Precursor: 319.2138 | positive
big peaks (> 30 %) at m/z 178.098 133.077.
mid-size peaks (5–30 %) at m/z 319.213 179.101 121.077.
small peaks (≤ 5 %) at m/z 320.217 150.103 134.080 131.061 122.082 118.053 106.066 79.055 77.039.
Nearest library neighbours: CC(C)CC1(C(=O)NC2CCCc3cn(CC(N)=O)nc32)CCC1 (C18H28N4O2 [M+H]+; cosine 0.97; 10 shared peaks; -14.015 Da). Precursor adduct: [M+H]+. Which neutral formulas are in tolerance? C10H26N10S (+0.8 ppm), C16H31ClN2O2 (-2.8 ppm), C17H26N4O2 (+3.0 ppm), C10H23FN10O (+7.8 ppm); 14 CHNOPSFCl formulas within 10 ppm. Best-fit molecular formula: C17H26N4O2. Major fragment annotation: 178.098 C9H12N3O+; 133.077 C8H9N2+; 121.077 C7H9N2+. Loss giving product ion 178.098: C8H15NO. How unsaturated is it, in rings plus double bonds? 7. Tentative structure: CC1CCC(C(=O)NC2CCCc3cn(CC(N)=O)nc32)CC1. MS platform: Bruker timsTOF Pro 2. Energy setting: 20/40/60 eV combined. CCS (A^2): 182.0.
